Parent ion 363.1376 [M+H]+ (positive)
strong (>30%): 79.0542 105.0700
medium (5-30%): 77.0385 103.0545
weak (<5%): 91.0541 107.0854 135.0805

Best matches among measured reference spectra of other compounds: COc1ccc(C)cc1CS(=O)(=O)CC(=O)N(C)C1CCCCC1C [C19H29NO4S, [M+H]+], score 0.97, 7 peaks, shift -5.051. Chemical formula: C18H22N2O4S. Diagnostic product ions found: 91.0541 = benzyl/tropylium; 77.0385 = phenyl. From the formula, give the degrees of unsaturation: 9. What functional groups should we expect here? amide; methoxy; aniline nitrogen; sulfonamide; benzene ring. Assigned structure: COc1ccc(C)cc1CN(C)C(=O)c1ccccc1NS(C)(=O)=O. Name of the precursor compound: 2-methanesulfonamido-N-[(2-methoxy-5-methylphenyl)methyl]-N-methylbenzamide. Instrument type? Bruker timsTOF Pro 2. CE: 60 eV. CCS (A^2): 175.1.
